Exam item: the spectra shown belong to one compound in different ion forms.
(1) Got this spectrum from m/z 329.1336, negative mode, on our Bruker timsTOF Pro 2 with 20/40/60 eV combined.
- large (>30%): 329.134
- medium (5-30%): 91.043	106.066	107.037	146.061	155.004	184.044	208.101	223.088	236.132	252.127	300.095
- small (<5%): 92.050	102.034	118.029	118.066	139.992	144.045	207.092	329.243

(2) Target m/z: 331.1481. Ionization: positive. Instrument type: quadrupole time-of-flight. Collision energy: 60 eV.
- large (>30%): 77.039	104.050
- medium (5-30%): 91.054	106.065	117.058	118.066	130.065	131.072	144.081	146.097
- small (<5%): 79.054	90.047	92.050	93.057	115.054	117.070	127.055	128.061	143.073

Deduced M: 330.1409 from 329.1336 as [M-H]-; 330.1408 from 331.1481 as [M+H]+.
Q: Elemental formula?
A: C18H22N2O2S
Q: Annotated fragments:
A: from the [M-H]- precursor, 300.095 C16H16N2O2S-, 236.132 C16H16N2-, 208.101 C14H12N2-, 184.044 C8H10NO2S-, 106.066 C7H8N-
Q: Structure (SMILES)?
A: CCS(=O)(=O)c1ccc(NC2CCN(c3ccccc3)C2)cc1
